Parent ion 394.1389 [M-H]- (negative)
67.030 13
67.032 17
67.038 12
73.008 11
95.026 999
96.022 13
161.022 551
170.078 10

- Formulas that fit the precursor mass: C19H20F3N3O3 (+1.3 ppm), C22H25N3S2 (-7.1 ppm), C15H16F3N9O (+8.1 ppm); 126 CHNOPSFCl formulas within 10 ppm
- Elemental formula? C19H20F3N3O3
- Interpreted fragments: 161.022 C7H4F3O-
- Identify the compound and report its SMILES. O=C(COc1cccc(C(F)(F)F)c1)NC1CCC(Oc2cnccn2)CC1
- Common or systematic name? N-[4-(pyrazin-2-yloxy)cyclohexyl]-2-[3-(trifluoromethyl)phenoxy]acetamide
- Which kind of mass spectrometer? Bruker timsTOF Pro 2
- CE: 60 eV
- CCS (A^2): 198.3
